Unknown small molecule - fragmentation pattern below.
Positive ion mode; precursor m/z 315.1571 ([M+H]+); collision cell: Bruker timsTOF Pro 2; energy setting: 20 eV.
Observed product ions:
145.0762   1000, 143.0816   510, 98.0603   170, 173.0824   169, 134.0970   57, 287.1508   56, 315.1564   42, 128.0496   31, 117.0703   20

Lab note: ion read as [M+H]+, so M = 315.1571 - 1.0073 = 314.1498 Da.
At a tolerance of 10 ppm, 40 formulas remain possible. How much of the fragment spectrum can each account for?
C12H19FN6O3 -1.4 ppm, 90%
C15H18N6O2 +2.2 ppm, 100%
C13H23N4O3P -3.0 ppm, 87%
C12H22N6O2S -8.5 ppm, 87%
With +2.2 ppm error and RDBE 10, C15H18N6O2 fits the fragments better than the alternatives.
Annotated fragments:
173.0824 C9H9N4+, loss of C6H10N2O2
145.0762 C9H9N2+, loss of C6H10N4O2
143.0816 C6H11N2O2+, loss of C9H8N4
134.0970 C9H12N+, loss of C6H7N5O2
128.0496 C9H6N+, loss of C6H13N5O2
98.0603 C5H8NO+, loss of C10H11N5O
Solution: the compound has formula C15H18N6O2 and SMILES CC(NC(=O)C1CCCC(=O)N1)c1ccc(-c2nn[nH]n2)cc1.
